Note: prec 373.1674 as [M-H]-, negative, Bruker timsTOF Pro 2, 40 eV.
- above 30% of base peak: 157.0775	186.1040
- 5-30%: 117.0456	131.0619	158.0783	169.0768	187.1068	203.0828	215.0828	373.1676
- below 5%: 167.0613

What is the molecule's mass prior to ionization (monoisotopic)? 374.1743. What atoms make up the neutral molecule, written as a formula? C22H22N4O2. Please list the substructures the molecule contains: amide; benzene ring; pyrrolidine; imidazole. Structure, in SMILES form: O=C(Nc1ccc(C(=O)N2CCCC2c2nc3ccccc3[nH]2)cc1)C1CC1.
